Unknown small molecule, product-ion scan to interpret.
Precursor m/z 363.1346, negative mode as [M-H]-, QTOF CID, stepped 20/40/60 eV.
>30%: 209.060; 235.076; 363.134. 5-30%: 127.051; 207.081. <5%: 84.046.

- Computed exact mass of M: 364.1423
- Which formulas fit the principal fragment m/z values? 235.076 C16H11O2-; 207.081 C15H11O-; 127.051 C5H7N2O2-
- Which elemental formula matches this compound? C21H20N2O4
- Putative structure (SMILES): c1(-c2ccccc2)oc2c(C(=O)NCCCC(N)=O)cccc2c(=O)c1C
